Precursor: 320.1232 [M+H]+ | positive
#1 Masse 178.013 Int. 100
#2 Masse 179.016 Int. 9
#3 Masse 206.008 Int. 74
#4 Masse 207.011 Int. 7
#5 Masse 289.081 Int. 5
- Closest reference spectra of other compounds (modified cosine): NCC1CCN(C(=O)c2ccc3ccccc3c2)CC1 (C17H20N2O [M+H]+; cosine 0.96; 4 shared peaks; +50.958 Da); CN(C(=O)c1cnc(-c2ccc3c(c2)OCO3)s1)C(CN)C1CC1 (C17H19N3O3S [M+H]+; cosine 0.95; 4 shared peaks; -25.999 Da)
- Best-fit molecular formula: C16H18FN3OS
- What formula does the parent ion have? C16H19FN3OS+
- Write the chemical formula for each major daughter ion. 289.081 C15H14FN2OS+; 206.008 C10H5FNOS+; 178.013 C9H5FNS+
- Contained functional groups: amide; secondary amine; benzene ring; piperidine; thiazole; aryl fluoride
- SMILES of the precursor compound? CNC1CCCN(C(=O)c2cnc(-c3ccccc3F)s2)C1
- Instrument: Bruker timsTOF Pro 2
- CE: 40 eV
- CCS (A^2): 177.2
